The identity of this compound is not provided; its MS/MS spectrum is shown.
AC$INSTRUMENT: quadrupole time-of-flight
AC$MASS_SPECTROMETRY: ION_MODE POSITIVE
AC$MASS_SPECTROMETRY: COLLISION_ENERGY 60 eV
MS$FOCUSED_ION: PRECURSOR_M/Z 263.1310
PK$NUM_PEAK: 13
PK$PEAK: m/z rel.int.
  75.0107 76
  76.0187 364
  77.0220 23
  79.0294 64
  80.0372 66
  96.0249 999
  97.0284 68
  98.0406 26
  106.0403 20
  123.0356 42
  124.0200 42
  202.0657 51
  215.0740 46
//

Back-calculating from [M+H]+, 263.1310 - 1.0073 yields a neutral mass of 262.1237 Da.
Searched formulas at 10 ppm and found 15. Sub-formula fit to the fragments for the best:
C10H16F2N4O2 -1.6 ppm, 75%
C13H15FN4O +2.8 ppm, 96%
C11H20FN2O2P -3.5 ppm, 75%
C13H15FN4O was retained as the molecular formula: +2.8 ppm, RDBE 8, best fragment agreement.
Which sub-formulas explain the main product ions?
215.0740 C11H8FN4+, loss of C2H8O
124.0200 C6H3FNO+, loss of C7H13N3
123.0356 C6H4FN2+, loss of C7H12N2O
96.0249 C5H3FN+, loss of C8H13N3O
80.0372 C4H4N2+, loss of C9H12FN2O
79.0294 C4H3N2+, loss of C9H13FN2O
76.0187 C5H2N+, loss of C8H14FN3O
Substructure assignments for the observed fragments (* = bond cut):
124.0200 *C(=O)c1cncc(F)c1
96.0249 *c1cncc(F)c1
80.0372 *Cc1cc(*)[nH]n1
79.0294 *Cc1cc(*)[nH]n1
It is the C13H15FN4O compound drawn as CCCCc1cc(NC(=O)c2cncc(F)c2)[nH]n1.
